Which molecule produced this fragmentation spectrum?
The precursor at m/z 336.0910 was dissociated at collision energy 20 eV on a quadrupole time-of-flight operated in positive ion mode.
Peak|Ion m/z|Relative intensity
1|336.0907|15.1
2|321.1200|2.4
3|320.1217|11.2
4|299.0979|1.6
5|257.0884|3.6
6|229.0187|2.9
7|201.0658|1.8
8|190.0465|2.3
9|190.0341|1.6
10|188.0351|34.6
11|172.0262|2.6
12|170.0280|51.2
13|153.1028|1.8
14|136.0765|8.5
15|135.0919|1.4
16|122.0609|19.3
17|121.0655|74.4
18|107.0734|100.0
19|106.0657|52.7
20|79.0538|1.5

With [M+H]+ as the ion type, we get M = 336.0910 - 1.0073 = 335.0837.
78 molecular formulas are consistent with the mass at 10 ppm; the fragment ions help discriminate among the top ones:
C11H12F3N5O4 -1.2 ppm, 95%
C14H11F2N5O3 +2.2 ppm, 96%
C12H13F4N5S +2.8 ppm, 96%
C16H17NO5S +2.9 ppm, 95%
C14H14FN5O2S -4.5 ppm, 96%
Fragment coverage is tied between C16H17NO5S and C14H11F2N5O3; the assignment is C16H17NO5S (+2.9 ppm, RDBE 9).
Major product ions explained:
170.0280 C7H8NO2S+, loss of C9H10O3
121.0655 C8H9O+, loss of C8H9NO4S; methoxybenzyl
107.0734 C7H9N+, loss of C9H9O5S
106.0657 C7H8N+, loss of C9H10O5S
Candidate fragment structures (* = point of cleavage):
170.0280 *S(=O)(=O)Nc1ccc(C)cc1
121.0655 *Cc1ccc(OC)c(*)c1
107.0734 *Nc1ccc(C)cc1
106.0657 *Nc1ccc(C)cc1
Conclusion: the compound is COc1ccc(CC(=O)O)cc1S(=O)(=O)Nc1ccc(C)cc1, formula C16H17NO5S.
